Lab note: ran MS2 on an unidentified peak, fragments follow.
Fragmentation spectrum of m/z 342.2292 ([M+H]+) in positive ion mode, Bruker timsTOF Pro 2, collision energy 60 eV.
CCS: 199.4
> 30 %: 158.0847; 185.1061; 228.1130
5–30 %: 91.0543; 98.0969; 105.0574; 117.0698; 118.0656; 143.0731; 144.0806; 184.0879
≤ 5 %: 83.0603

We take [M+H]+, so the intact neutral weighs 342.2292 - 1.0073 = 341.2219 Da.
Searched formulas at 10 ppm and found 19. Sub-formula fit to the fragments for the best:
C19H27N5O +1.1 ppm, 100%
C16H28FN5O2 -2.3 ppm, 52%
C11H31N7O3S +3.0 ppm, 43%
C17H32N3O2P -3.8 ppm, 52%
C18H31NO5 +5.0 ppm, 34%
Formula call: C19H27N5O | +1.1 ppm | RDBE 9
With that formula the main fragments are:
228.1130 C13H14N3O+, loss of C6H14N2
185.1061 C12H13N2+, loss of C7H15N3O
184.0879 C11H10N3+, loss of C8H18N2O
158.0847 C10H10N2+, loss of C9H18N3O
118.0656 C8H8N+, loss of C11H20N4O
98.0969 C6H12N+, loss of C13H16N4O
91.0543 C7H7+, loss of C12H21N5O; benzyl/tropylium
The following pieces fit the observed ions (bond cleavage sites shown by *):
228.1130 *C(=O)NC(C)c1ccc(-n2ccnc2C)cc1
185.1061 *C(C)c1ccc(-n2ccnc2C)cc1
158.0847 *c1ccc(-n2ccnc2C)cc1
118.0656 *NC(C)c1ccc(*)cc1
Output: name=1-{1-[4-(2-methyl-1H-imidazol-1-yl)phenyl]ethyl}-3-(1-methylpiperidin-4-yl)urea; formula=C19H27N5O; smiles=Cc1nccn1-c1ccc(C(C)NC(=O)NC2CCN(C)CC2)cc1
